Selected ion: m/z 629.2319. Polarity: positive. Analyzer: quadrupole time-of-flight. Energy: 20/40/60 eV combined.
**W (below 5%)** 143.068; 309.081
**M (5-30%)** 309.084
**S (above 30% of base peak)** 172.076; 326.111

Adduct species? [2M+Na]+
Formula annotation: C15H17N3O4
Fragment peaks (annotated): 326.111 C15H17N3NaO4+; 309.084 C15H14N2NaO4+; 172.076 C11H10NO+
Number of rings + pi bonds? 9
Structure, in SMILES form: CC(OC(=O)c1ccc(N2CC=CC2)cc1)C(=O)NC(N)=O
